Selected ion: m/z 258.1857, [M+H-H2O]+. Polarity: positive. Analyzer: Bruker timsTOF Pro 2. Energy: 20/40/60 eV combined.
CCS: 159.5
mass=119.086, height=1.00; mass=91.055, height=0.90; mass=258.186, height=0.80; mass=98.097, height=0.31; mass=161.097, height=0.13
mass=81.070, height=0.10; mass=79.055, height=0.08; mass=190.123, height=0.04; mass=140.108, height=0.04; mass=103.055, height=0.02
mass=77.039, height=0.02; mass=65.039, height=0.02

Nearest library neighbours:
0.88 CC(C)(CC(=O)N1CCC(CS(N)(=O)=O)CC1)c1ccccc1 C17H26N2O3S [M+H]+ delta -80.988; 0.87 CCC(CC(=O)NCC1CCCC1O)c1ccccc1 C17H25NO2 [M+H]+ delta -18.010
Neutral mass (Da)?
275.1885
Composition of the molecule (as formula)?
C17H25NO2
What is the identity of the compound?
N-{[(1R,2S)-2-hydroxycyclopentyl]methyl}-3-methyl-3-phenylbutanamide
Which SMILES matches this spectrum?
CC(C)(CC(=O)NCC1CCCC1O)c1ccccc1
